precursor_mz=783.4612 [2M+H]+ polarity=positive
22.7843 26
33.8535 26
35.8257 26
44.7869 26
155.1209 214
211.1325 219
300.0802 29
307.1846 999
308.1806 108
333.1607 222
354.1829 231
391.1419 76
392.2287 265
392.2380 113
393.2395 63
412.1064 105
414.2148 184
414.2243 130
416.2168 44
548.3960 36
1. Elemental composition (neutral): C21H30FN3O3
2. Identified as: (2S)-2-{4-[(4-fluorophenyl)methoxy]piperidine-1-carbonyl}-N-(propan-2-yl)pyrrolidine-1-carboxamide
3. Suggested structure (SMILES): CC(C)NC(=O)N1CCCC1C(=O)N1CCC(OCc2ccc(F)cc2)CC1
4. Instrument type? Bruker timsTOF Pro 2
5. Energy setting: 40 eV
6. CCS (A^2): 264.4
